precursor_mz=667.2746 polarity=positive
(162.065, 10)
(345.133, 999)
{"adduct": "[2M+Na]+", "formula": "C18H18N4O2", "smiles": "Cc1noc(C2CN(C(=O)NCc3cccc4ccccc34)C2)n1", "instrument": "Bruker timsTOF Pro 2", "collision_energy": "40 eV", "ccs": "242.3"}
